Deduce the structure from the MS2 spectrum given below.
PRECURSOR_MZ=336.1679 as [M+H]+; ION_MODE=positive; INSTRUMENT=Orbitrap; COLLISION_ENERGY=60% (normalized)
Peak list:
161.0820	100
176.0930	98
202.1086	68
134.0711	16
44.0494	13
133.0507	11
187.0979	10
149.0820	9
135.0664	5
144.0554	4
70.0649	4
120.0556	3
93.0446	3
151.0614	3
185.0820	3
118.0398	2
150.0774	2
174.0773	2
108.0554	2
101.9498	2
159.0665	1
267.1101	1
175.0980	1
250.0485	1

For [M+H]+ the neutral molecule weighs 336.1679 - 1.0073 = 335.1606.
14 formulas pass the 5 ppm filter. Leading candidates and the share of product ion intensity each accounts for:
C16H17N9 -0.2 ppm, 99%
C13H18FN9O -3.6 ppm, 99%
C15H21N5O4 +3.8 ppm, 99%
Equal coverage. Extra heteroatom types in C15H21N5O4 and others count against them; C16H17N9 stands (-0.2 ppm, RDBE 13).
So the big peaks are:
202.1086 C10H12N5+, loss of C6H6N4
187.0979 C10H11N4+, loss of C6H7N5
176.0930 C8H10N5+, loss of C8H8N4
161.0820 C8H9N4+, loss of C8H9N5
149.0820 C7H9N4+, loss of C9H9N5
133.0507 C6H5N4+, loss of C10H13N5
44.0494 C2H6N+, loss of C14H12N8
Possible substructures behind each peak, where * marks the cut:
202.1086 *N1CCN(c2ncnc3cc[nH]c23)CC1
187.0979 *CCN(CC*)c1ncnc2cc[nH]c12
133.0507 *c1ncnc2c1ncn2C
Record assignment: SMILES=Cn1cnc2c(N3CCN(c4ncnc5cc[nH]c45)CC3)ncnc21; formula=C16H17N9
